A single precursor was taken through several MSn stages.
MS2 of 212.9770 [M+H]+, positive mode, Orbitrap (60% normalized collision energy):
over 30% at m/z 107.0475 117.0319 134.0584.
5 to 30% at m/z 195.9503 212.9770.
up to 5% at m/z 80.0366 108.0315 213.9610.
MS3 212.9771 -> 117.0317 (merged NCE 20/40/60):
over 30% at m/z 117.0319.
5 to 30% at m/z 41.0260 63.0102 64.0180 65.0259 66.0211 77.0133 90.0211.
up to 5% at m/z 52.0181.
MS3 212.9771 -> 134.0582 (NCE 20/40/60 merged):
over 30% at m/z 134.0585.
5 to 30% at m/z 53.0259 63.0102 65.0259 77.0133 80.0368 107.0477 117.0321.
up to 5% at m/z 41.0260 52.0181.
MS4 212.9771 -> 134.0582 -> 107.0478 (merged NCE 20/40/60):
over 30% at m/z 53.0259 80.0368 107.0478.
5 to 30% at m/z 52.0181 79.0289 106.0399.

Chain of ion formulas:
C6H6BrN4+ -(BrH3N)-> C6H3N3+
C6H6BrN4+ -(Br)-> C6H6N4+ -(CHN)-> C5H5N3+
1. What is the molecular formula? C6H5BrN4
2. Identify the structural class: Organoheterocyclic compounds > Pyrrolopyrimidines
3. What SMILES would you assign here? c1nc2ncc(Br)c-2c(N)[nH]1
